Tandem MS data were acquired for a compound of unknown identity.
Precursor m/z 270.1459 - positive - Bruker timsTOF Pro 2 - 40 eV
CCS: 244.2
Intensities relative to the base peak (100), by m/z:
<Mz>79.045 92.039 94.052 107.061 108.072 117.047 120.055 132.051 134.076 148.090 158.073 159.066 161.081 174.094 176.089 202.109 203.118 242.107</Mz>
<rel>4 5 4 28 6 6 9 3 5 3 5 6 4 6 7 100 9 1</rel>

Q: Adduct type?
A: [M+H]+
Q: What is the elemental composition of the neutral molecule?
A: C13H15N7
Q: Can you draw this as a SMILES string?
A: Cc1ccn(-c2ccc(NCCn3ccnc3)nn2)n1
